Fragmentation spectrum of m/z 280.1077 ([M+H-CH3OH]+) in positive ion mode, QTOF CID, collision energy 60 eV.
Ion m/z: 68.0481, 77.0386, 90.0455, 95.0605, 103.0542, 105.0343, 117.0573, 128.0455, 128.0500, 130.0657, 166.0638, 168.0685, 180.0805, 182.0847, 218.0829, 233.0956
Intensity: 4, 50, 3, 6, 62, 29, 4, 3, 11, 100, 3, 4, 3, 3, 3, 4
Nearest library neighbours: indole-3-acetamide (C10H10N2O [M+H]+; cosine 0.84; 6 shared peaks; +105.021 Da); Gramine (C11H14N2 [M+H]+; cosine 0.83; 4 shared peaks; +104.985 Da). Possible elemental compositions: C17H17N3O3 (-1.1 ppm), C12H18ClN7O (+1.6 ppm), C11H18N7O2P (+2.2 ppm), C12H26ClN3S2 (+3.1 ppm), C8H22N7O2PS (-8.7 ppm); 36 CHNOPSFCl formulas within 10 ppm. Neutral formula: C17H17N3O3. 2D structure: [nH]1c(C)cc(NC(=O)Cc2c[nH]c3ccccc23)c1C(=O)OC.
